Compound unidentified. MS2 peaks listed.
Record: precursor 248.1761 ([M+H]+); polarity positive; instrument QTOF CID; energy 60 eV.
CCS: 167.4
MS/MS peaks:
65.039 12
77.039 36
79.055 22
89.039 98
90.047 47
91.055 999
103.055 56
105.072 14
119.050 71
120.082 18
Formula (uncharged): C14H21N3O
Structural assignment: CN(C)Cc1cccc(C(=O)N2CCC(N)C2)c1
